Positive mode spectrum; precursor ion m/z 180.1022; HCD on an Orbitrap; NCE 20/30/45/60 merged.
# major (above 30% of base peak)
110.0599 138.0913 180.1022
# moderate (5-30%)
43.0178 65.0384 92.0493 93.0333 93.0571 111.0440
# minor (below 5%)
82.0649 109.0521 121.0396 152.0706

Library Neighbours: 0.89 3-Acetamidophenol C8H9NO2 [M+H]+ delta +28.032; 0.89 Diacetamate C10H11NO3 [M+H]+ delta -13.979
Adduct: [M+H]+
Formula: C10H13NO2
Class: Anilides
Smiles: CCOc1ccc(NC(C)=O)cc1
Name: phenacetin
